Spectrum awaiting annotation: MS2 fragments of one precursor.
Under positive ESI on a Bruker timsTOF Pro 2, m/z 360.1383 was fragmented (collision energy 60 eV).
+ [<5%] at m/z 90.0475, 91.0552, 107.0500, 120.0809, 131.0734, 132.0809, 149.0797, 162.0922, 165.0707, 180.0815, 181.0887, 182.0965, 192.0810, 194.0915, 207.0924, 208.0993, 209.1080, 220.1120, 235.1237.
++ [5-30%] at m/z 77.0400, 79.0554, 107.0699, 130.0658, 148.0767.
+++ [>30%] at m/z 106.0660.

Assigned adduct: [M+H]+. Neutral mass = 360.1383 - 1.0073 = 359.1310 Da.
With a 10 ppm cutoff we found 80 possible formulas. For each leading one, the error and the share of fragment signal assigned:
C18H21N3O3S +1.8 ppm, 100%
C13H16F3N7O2 -2.0 ppm, 100%
C12H22N7O2PS +4.7 ppm, 100%
Same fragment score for C18H21N3O3S and C13H16F3N7O2; reported formula C18H21N3O3S (error +1.8 ppm, RDBE 10).
Explained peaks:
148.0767 C9H10NO+, loss of C9H12N2O2S
130.0658 C9H8N+, loss of C9H14N2O3S
106.0660 C7H8N+, loss of C11H14N2O3S
79.0554 C6H7+, loss of C12H15N3O3S
77.0400 C6H5+, loss of C12H17N3O3S; phenyl
Observed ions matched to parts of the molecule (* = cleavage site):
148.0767 *Cc1cccc(NC(C)=O)c1
130.0658 *c1ccc2c(c1)N(*)CCC2
106.0660 *Cc1cccc(N*)c1
79.0554 *c1cccc(*)c1
Compound: CC(=O)Nc1cccc(CN2CCCc3ccc(S(N)(=O)=O)cc32)c1; Formula: C18H21N3O3S
